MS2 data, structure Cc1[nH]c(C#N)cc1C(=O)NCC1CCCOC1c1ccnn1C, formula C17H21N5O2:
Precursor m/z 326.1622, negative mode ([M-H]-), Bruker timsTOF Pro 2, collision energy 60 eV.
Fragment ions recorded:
78.0347,3 C5H4N-; 104.0381,22 C6H4N2-; 105.0458,100 C6H5N2-; 130.0405,6 C7H4N3-; 132.0332,4
